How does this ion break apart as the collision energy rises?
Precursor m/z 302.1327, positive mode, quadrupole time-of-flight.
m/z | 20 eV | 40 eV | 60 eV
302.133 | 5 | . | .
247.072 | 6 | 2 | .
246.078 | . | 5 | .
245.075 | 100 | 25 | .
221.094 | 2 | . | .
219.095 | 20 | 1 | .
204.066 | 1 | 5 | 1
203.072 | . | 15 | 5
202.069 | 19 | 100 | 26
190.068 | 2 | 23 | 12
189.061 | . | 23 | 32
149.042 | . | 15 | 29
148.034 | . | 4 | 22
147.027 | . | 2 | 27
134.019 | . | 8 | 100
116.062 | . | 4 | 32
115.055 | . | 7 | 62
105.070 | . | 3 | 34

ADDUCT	[M+H]+
FRAGMENTS	245.075 C13H13N2OS+; 219.095 C12H15N2S+; 202.069 C12H12NS+; 190.068 C11H12NS+; 189.061 C11H11NS+
FORMULA	C16H19N3OS
NAME	3-cyclopropyl-1-[2-(5-methyl-4-phenyl-1,3-thiazol-2-yl)ethyl]urea
SMILES	Cc1sc(CCNC(=O)NC2CC2)nc1-c1ccccc1
